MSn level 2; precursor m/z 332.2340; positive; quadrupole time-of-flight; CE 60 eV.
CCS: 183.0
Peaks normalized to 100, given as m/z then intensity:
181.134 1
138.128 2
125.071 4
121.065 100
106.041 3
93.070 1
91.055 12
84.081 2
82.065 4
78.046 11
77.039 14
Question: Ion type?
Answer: [M+H]+
Question: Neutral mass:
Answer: 331.2260
Question: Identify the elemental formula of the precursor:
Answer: C19H30N3O2+
Question: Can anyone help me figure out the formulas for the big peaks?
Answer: 125.071 C6H9N2O+, 121.065 C8H9O+, 91.055 C7H7+, 82.065 C5H8N+, 78.046 C6H6+, 77.039 C6H5+
Question: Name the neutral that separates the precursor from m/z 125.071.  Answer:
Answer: C13H21NO
Question: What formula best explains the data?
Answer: C19H29N3O2
Question: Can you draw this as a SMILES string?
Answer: C=C(C)CN1CCC(NC(=O)N(C)Cc2ccc(OC)cc2)CC1
